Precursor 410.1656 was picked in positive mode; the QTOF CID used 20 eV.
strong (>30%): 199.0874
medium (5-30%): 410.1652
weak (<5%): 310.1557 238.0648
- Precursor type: [M+H]+
- Possible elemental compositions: C21H23N5O2S (+2.6 ppm), C17H28FNO7S (+3.1 ppm), C16H29ClF4NO2P (+5.5 ppm); 136 CHNOPSFCl formulas within 10 ppm
- what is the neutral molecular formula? C21H23N5O2S
- SMILES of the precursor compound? Cc1nn(-c2ccccc2)c(C)c1C(=O)N1CCCC(C(=O)Nc2nccs2)C1
